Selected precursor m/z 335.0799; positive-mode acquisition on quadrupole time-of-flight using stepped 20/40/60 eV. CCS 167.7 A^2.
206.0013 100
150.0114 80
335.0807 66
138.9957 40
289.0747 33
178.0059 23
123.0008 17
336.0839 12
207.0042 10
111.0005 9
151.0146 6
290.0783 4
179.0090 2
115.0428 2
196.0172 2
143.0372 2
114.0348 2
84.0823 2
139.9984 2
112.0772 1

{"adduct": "[M+H]+", "formula": "C16H15ClN2O4", "groups": "carboxylic acid; amide; benzene ring; pyrrolidine; aryl chloride", "smiles": "CC1(C(=O)O)CCN(C(=O)c2ncoc2-c2ccccc2Cl)C1"}
